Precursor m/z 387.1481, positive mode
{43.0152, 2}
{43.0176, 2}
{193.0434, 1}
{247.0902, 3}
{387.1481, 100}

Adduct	[M+H]+
Formula	C19H22N4O3S
Precursor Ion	C19H23N4O3S+
Fragments	247.0902 C13H15N2OS+
Groups	imide, methoxy, urea, benzene ring, piperidine, thiazole
Smiles	COc1ccc2sc(N3CCC(N4CC(=O)N(C5CC5)C4=O)CC3)nc2c1
Instrument	Orbitrap ID-X
Collision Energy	20% (normalized)
